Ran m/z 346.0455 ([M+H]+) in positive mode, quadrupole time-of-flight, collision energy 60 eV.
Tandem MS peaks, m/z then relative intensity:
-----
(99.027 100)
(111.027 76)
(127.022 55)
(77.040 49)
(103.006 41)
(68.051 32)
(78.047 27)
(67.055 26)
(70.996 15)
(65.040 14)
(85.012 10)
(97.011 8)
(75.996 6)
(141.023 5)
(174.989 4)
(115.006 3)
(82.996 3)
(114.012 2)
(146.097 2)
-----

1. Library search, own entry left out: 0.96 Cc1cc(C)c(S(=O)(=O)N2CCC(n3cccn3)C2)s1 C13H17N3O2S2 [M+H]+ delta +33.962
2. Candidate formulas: C8H11ClF3N7OS (-1.2 ppm), C11H21ClNO3PS2 (-2.0 ppm), C13H16ClN3O2S2 (+2.8 ppm), C12H10F6NO2P (+8.4 ppm), C11H7ClF3N7O (+8.6 ppm); 116 CHNOPSFCl formulas within 10 ppm
3. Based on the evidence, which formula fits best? C13H16ClN3O2S2
4. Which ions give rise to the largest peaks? 111.027 C6H7S+, 103.006 C3H4ClN2+, 99.027 C5H7S+
5. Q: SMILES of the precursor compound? c1nn(C2CCN(S(=O)(=O)c3sc(C)cc3C)C2)cc1Cl
